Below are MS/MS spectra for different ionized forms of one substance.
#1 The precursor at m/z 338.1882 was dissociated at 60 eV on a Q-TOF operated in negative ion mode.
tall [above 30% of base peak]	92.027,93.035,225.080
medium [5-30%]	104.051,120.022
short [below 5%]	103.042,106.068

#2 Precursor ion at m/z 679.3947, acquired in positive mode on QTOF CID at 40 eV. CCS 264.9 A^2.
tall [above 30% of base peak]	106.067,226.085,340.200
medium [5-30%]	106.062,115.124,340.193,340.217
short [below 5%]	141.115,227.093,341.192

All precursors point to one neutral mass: 339.1955 from 338.1882 as [M-H]-; 339.1937 from 679.3947 as [2M+H]+.
{"formula": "C20H25N3O2", "fragments": "from the [M-H]- precursor, 225.080 C14H11NO2-; 104.051 C7H6N-; 93.035 C6H5O-", "smiles": "CCN1CCN(Cc2ccc(NC(=O)c3ccccc3O)cc2)CC1"}
